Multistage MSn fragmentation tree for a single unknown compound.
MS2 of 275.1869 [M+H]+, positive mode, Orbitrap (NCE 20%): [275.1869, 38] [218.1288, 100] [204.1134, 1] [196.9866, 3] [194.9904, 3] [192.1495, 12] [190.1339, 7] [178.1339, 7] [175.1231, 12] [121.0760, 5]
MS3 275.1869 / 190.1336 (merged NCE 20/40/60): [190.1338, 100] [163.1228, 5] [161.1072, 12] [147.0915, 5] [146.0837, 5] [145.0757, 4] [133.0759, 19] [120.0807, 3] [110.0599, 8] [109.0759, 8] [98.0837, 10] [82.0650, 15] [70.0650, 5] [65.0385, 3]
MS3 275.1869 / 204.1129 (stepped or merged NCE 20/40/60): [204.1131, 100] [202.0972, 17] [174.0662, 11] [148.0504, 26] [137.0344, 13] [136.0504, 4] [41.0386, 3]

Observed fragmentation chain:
C15H23N4O+, minus C4H7NO gives C11H16N3+
C15H23N4O+, minus C4H9N gives C11H14N3O+
Formula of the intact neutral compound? C15H22N4O. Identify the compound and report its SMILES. N1(c2cccc(C)n2)CCC(NC(=O)NC2CC2)CC1.
